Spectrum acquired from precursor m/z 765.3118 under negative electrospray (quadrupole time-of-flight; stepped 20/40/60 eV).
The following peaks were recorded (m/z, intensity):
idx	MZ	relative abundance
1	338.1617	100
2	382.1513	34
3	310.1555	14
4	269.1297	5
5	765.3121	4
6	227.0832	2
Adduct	[2M-H]-
Formula	C19H21N5O4
Groups	carboxylic acid; amide; lactam; benzene ring; piperidine
Name	1-{1-[4-(2-oxopyrrolidin-1-yl)benzoyl]piperidin-3-yl}-1H-1,2,3-triazole-4-carboxylic acid
Smiles	O=C(O)c1cn(C2CCCN(C(=O)c3ccc(N4CCCC4=O)cc3)C2)nn1
